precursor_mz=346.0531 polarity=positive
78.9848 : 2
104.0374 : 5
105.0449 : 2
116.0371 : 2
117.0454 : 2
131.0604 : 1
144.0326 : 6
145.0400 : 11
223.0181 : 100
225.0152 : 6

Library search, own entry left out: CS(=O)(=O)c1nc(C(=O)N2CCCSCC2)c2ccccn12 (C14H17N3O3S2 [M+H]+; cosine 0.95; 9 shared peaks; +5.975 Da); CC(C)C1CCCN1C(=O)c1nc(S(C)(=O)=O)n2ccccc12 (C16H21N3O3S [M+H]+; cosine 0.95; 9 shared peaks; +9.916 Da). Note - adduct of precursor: [M+H]+. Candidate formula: C12H15N3O5S2. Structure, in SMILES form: CS(=O)(=O)CCNC(=O)c1nc(S(C)(=O)=O)n2ccccc12. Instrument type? Bruker timsTOF Pro 2. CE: 40 eV. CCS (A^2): 177.0.
